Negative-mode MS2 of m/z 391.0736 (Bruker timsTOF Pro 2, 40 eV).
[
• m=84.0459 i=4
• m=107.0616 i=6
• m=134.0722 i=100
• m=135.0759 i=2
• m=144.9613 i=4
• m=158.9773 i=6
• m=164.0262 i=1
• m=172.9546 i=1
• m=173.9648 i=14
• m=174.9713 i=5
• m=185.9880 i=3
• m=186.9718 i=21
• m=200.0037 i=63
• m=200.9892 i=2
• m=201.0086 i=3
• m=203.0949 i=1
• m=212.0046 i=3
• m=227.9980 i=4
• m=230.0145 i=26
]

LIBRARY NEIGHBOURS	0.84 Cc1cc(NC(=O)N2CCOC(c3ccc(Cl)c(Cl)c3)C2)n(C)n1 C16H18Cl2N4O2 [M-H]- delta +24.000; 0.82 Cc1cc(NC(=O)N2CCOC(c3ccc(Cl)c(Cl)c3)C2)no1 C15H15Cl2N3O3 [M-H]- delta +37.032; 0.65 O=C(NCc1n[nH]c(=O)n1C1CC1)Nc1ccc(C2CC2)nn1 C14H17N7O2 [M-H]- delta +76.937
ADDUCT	[M-H]-
FORMULA	C18H18Cl2N4O2
SMILES	C1C(c2ccc(Cl)c(Cl)c2)OCCN1C(=O)Nc1cnc(C2CC2)nc1
NAME	N-(2-cyclopropylpyrimidin-5-yl)-2-(3,4-dichlorophenyl)morpholine-4-carboxamide
